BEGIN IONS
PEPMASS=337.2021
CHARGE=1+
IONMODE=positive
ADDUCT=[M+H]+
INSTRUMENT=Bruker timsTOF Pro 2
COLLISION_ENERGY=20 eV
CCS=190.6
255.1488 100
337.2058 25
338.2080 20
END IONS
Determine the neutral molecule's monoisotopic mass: 336.1950
Which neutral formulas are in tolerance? C20H24N4O (-0.6 ppm), C12H28N6O3S (+1.4 ppm), C12H26ClFN8 (-1.4 ppm), C18H29N2O2P (-5.5 ppm); 24 CHNOPSFCl formulas within 10 ppm
Assigned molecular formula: C20H24N4O
What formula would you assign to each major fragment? 255.1488 C16H19N2O+
Compound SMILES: Cc1ccc2nc(C)c(C(=O)NCC(C)Cn3ccnc3C)cc2c1
